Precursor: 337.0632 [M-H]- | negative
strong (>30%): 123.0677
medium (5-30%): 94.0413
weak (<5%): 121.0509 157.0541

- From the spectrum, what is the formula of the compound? C15H16Cl2N4O
- Major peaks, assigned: 123.0677 C5H7N4-; 94.0413 C4H4N3-
- Which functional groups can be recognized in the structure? amide, benzene ring, pyrimidine, aryl chloride
- Output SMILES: CC(Cc1ccc(Cl)cc1Cl)C(=O)NCc1nccc(N)n1
- Which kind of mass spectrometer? Bruker timsTOF Pro 2
- Collision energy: 40 eV
- CCS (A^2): 176.4
